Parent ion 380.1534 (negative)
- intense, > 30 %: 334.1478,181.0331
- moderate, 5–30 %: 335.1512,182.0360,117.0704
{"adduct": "[M+HCOO]-", "formula": "C18H25NO3S", "fragments": "334.1478 C18H24NO3S-, 181.0331 C9H9O2S-, 117.0704 C9H9-", "smiles": "CC1CCCC(NC(=O)C2CCS(=O)(=O)c3ccccc32)C1C", "instrument": "Bruker timsTOF Pro 2", "collision_energy": "stepped 20/40/60 eV", "ccs": "191.8"}
